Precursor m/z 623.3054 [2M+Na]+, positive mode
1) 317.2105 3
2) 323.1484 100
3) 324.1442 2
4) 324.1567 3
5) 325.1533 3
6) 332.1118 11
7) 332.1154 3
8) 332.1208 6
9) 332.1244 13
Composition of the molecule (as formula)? C16H20N4O2
Composition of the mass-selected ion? C32H40N8NaO4+
Instrument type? Bruker timsTOF Pro 2
Collision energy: 20 eV
Collision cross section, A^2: 248.3
